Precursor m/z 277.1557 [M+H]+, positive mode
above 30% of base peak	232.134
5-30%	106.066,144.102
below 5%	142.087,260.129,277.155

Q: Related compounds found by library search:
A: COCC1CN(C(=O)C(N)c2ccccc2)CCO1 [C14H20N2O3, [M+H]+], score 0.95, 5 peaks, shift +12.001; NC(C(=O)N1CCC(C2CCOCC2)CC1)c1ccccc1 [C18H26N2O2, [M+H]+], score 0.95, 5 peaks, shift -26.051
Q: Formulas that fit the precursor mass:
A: C8H20N8OS (+1.3 ppm), C14H25ClO3 (-2.9 ppm), C15H20N2O3 (+3.7 ppm), C15H20F4 (-6.1 ppm), C12H24N2O3S (-8.5 ppm); 14 CHNOPSFCl formulas within 10 ppm
Q: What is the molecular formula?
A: C15H20N2O3
Q: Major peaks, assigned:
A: 260.129 C15H18NO3+; 232.134 C14H18NO2+; 144.102 C7H14NO2+; 142.087 C7H12NO2+; 106.066 C7H8N+
Q: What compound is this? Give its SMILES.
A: COC(=O)C1CCN(C(=O)C(N)c2ccccc2)CC1
Q: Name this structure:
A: methyl 1-(2-amino-2-phenylacetyl)piperidine-4-carboxylate
Q: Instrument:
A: Bruker timsTOF Pro 2
Q: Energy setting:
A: 20 eV
Q: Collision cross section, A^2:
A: 163.9
